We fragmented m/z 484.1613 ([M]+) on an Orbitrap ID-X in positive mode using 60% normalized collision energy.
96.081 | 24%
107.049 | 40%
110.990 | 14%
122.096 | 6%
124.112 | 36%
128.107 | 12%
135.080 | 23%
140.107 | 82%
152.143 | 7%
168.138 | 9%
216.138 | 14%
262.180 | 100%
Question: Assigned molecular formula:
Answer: C26H30NO4S2+
Question: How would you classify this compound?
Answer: Quinuclidines
Question: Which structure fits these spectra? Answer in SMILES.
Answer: C(COc1ccccc1)C[N+]12CCC(CC1)C(OC(=O)C(O)(c1cccs1)c1cccs1)C2
Question: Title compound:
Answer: Aclidinium
